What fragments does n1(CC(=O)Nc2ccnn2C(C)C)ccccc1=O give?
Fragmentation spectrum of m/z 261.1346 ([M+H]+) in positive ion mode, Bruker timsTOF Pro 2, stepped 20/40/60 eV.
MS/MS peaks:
Large (30-100%):
80.050 [C5H6N+]; 108.045 [C6H6NO+]; 126.103 [C6H12N3+]; 136.040 [C7H6NO2+]
Medium (5-30%):
78.034 [C5H4N+]; 84.056 [C3H6N3+]
Small (0-5%):
261.135 [C13H17N4O2+]
Collision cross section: 158.3
